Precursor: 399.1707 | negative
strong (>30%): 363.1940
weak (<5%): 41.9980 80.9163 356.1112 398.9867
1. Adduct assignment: [M+Cl]-
2. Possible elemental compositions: C20H24N6O (+0.4 ppm), C18H33ClO5 (-1.0 ppm), C18H29N4O2P (-4.2 ppm); 23 CHNOPSFCl formulas within 5 ppm
3. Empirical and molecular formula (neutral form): C20H24N6O
4. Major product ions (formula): 363.1940 C20H23N6O-
5. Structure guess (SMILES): CC(C)(C(=O)N1CCC(c2nc(-c3ccccc3)n[nH]2)CC1)c1cnc[nH]1
6. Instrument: Orbitrap ID-X
7. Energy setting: NCE 20%
